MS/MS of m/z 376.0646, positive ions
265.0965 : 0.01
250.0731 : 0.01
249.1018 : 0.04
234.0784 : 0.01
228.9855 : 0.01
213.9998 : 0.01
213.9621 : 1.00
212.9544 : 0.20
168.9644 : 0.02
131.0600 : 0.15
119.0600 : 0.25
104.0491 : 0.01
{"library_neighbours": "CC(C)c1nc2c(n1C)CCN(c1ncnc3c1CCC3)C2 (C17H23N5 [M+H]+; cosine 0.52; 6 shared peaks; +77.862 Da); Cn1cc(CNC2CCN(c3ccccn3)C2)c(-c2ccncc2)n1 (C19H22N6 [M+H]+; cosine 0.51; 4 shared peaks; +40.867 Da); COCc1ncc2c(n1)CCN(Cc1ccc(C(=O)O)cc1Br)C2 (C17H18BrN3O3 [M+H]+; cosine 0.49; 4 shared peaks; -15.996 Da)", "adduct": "[M+H]+", "neutral_mass": "375.0582", "formula": "C17H18BrN3O2", "fragments": "212.9544 C8H6BrO2+, 131.0600 C8H7N2+, 119.0600 C7H7N2+", "smiles": "COc1cc(Br)cc(CNCc2nc3ccccc3[nH]2)c1OC", "instrument": "Orbitrap ID-X", "collision_energy": "NCE 60"}
